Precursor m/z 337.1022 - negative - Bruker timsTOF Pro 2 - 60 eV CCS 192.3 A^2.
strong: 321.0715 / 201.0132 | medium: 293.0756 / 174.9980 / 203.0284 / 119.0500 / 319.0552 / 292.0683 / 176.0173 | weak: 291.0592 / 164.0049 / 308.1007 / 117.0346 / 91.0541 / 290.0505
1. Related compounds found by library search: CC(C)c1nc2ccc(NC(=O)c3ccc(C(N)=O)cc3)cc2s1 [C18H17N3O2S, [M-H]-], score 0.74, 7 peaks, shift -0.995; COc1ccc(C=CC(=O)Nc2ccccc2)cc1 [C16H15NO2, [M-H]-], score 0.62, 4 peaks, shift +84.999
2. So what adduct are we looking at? [M-H]-
3. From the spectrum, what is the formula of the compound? C19H18N2O2S
4. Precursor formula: C19H17N2O2S-
5. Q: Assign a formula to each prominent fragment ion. 321.0715 C18H13N2O2S-; 293.0756 C17H13N2OS-; 203.0284 C10H7N2OS-; 201.0132 C10H5N2OS-; 174.9980 C8H3N2OS-
6. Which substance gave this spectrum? N-[2-(propan-2-yl)-1,3-benzothiazol-6-yl]-1,3-dihydro-2-benzofuran-5-carboxamide
7. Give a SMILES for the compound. C(=O)(Nc1ccc2nc(C(C)C)sc2c1)c1ccc2c(c1)COC2
